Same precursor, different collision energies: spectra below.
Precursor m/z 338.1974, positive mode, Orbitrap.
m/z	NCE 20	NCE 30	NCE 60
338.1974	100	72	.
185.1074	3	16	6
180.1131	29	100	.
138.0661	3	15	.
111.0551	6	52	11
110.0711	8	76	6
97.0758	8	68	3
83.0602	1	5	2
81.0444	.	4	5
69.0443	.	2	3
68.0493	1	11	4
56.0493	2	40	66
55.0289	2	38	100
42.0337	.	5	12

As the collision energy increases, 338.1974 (C19H24N5O+) gives way to 55.0289 (C2H3N2+) as the dominant ion.
Question: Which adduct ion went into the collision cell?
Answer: [M+H]+
Question: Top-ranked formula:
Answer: C19H23N5O
Question: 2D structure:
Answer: CC(C)c1noc(CN2CC(n3c(C4CC4)nc4ccccc43)C2)n1
